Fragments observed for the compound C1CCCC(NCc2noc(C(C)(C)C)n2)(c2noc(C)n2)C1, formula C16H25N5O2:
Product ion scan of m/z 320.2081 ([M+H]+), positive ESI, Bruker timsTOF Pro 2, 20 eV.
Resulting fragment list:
110.0969 3 C7H12N+
123.0924 14 C7H11N2+
135.0923 5 C8H11N2+
152.1188 2 C8H14N3+
156.1140 16 C7H14N3O+
165.1030 9 C9H13N2O+
194.1295 5 C10H16N3O+
236.1767 100 C13H22N3O+
320.2089 8 C16H26N5O2+
Collision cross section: 182.7
